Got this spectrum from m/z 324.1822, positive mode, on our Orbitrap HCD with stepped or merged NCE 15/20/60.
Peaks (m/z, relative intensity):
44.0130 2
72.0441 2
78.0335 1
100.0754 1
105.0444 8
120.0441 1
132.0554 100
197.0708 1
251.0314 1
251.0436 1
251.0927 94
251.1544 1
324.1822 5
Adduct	[M+H]+
Formula	C18H21N5O
Smiles	CCN(CC)C(=O)c1ccc(NCc2cnc3ccnn3c2)cc1
